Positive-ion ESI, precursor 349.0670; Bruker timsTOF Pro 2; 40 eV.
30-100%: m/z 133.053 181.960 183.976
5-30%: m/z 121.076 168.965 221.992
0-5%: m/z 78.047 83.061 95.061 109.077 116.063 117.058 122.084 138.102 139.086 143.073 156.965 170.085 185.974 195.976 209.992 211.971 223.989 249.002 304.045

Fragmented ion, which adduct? [M+H]+. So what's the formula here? C15H17BrN4O. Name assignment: 2-(4-bromophenyl)-2-[3-(4-methyl-1H-pyrazol-1-yl)azetidin-1-yl]acetamide. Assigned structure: Cc1cnn(C2CN(C(C(N)=O)c3ccc(Br)cc3)C2)c1.
